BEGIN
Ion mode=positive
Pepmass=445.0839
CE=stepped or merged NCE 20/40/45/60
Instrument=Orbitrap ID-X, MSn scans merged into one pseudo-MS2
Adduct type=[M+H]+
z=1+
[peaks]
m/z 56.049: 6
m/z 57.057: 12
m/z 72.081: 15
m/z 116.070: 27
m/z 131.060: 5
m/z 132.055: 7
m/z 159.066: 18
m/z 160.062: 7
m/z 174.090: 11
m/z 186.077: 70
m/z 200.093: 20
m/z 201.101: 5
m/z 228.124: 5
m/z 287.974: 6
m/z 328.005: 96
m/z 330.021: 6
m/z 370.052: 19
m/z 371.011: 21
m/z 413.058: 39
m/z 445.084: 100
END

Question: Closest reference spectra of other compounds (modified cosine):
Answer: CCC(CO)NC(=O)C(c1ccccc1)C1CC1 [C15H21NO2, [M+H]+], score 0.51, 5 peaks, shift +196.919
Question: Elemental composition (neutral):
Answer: C15H21IN6O2
Question: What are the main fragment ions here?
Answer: 413.058 C14H18IN6O+; 371.011 C11H12IN6O+; 370.052 C13H17IN5+; 328.005 C10H11IN5+; 200.093 C10H10N5+; 159.066 C8H7N4+; 116.070 C5H10NO2+; 72.081 C4H10N+
Question: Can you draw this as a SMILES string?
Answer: COC(=O)NC(C)CNc1nccc(-c2cn(C(C)C)nc2I)n1
